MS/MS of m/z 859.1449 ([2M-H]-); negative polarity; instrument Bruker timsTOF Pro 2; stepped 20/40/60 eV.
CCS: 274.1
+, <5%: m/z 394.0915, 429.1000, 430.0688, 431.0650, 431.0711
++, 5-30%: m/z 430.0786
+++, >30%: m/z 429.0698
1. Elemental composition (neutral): C21H19ClN2O4S
